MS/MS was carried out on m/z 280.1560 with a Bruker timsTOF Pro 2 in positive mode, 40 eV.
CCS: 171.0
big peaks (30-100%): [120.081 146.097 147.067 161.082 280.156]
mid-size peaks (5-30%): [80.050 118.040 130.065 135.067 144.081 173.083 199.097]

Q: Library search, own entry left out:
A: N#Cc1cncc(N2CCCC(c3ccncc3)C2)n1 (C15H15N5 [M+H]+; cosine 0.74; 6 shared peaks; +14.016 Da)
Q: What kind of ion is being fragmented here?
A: [M+H]+
Q: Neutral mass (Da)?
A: 279.1484
Q: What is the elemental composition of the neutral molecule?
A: C16H17N5
Q: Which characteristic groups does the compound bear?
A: pyridine, piperidine, pyrimidine
Q: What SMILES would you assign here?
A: n1cnc(N2CCC(c3ccncc3)CC2)c2cc[nH]c12
